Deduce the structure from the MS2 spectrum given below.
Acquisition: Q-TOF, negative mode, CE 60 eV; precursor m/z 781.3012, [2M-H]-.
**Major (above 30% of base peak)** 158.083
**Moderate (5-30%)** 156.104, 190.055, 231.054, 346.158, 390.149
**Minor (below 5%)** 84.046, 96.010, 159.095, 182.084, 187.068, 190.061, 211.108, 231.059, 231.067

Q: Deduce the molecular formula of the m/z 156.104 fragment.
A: C8H14NO2-
Q: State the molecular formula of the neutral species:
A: C19H22FN3O5
Q: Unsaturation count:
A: 10
Q: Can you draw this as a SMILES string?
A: Cc1ccc(-c2noc(CCC(=O)N(CC(=O)O)C3CCOCC3)n2)cc1F
